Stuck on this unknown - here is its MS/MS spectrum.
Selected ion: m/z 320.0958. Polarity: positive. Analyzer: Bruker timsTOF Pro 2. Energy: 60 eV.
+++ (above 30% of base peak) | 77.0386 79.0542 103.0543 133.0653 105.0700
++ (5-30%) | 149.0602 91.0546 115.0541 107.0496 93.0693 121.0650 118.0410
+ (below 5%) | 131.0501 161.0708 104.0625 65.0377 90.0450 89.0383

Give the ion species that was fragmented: [M+H]+. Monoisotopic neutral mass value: 319.0878. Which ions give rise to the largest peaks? 121.0650 C8H9O+; 107.0496 C7H7O+; 105.0700 C8H9+; 103.0543 C8H7+; 93.0693 C7H9+; 91.0546 C7H7+; 79.0542 C6H7+; 77.0386 C6H5+. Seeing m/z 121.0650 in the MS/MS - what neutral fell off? C8H9NO3S. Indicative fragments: 91.0546 = benzyl/tropylium, 77.0386 = phenyl. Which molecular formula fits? C16H17NO4S. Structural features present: sulfonamide, benzene ring. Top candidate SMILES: CC(NS(=O)(=O)c1ccc2c(c1)OCCO2)c1ccccc1. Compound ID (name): N-(1-phenylethyl)-2,3-dihydro-1,4-benzodioxine-6-sulfonamide.
